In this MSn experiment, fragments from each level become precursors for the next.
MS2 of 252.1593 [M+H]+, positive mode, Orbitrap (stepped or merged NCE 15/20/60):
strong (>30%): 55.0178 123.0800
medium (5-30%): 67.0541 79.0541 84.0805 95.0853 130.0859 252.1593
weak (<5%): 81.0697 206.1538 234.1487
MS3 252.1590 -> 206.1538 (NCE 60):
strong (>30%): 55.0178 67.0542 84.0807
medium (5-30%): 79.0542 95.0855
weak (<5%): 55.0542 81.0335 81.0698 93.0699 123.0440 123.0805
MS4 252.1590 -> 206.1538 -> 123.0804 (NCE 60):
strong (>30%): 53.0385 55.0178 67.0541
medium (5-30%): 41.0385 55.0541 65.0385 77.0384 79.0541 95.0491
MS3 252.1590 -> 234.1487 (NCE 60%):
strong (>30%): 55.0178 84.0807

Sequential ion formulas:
C14H22NO3+ -(CH2O2)-> C13H20NO+ -(C5H9N)-> C8H11O+
C14H22NO3+ -(H2O)-> C14H20NO2+
- What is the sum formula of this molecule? C14H21NO3
- Annotation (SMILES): O=C(NC1(C(=O)O)CCCC1)C1CC12CCCC2
